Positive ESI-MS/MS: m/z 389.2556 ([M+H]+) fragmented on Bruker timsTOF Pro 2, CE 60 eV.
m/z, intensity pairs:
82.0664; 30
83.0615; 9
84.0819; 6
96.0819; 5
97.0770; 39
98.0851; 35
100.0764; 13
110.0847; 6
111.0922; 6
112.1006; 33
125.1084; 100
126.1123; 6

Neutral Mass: 388.2474
Precursor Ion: C21H33N4O3+
Fragments: 125.1084 C7H13N2+; 112.1006 C6H12N2+; 98.0851 C5H10N2+; 97.0770 C5H9N2+; 82.0664 C5H8N+
Diagnostic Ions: 100.0764 = methylene-morpholinium
Formula: C21H32N4O3
Rdbe: 8
Groups: amide; tertiary amine; benzene ring; piperazine; morpholine
Smiles: Cc1ccc(C)c(NC(=O)C(C)N2CCN(CC(=O)N3CCOCC3)CC2)c1
